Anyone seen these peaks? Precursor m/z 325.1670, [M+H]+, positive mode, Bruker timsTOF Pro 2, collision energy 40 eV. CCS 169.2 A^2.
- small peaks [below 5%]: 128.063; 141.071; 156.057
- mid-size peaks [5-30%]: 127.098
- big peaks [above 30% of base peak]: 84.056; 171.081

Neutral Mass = 324.1586
Precursor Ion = C18H21N4O2+
Fragments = 171.081 C12H11O+, 127.098 C5H11N4+, 84.056 C3H6N3+
Formula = C18H20N4O2
Rdbe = 11
Groups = amide; methoxy; benzene ring
Smiles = COc1ccc2cccc(CC(=O)N(C)Cc3ncnn3C)c2c1
